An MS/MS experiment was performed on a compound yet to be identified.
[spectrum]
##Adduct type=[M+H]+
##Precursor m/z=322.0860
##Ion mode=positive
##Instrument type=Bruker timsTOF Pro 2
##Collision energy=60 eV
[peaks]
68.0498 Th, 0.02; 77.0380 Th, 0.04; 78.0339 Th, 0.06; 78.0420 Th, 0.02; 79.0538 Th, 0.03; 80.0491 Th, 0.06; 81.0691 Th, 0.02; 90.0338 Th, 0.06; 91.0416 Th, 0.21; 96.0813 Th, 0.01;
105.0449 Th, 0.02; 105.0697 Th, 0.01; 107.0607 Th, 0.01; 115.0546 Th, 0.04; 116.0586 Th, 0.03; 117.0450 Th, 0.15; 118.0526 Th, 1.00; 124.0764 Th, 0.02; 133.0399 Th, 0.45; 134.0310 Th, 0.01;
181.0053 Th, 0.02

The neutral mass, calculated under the [M+H]+ assumption, is 322.0860 - 1.0073 = 321.0787 Da.
Taking C14H15N3O4S from the 70 candidates at 10 ppm (+1.2 ppm error, RDBE 9).
Fragment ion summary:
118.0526 C7H6N2+, loss of C7H10NO4S
117.0450 C7H5N2+, loss of C7H11NO4S
80.0491 C5H6N+, loss of C9H10N2O4S
78.0339 C5H4N+, loss of C9H12N2O4S
77.0380 C6H5+, loss of C8H11N3O4S
Structural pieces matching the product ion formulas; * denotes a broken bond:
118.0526 *c1c[nH]c2ncccc12
117.0450 *c1c[nH]c2ncccc12
Compound: O=C(O)C1CC2CCC1N2S(=O)(=O)c1c[nH]c2ncccc12; Formula: C14H15N3O4S
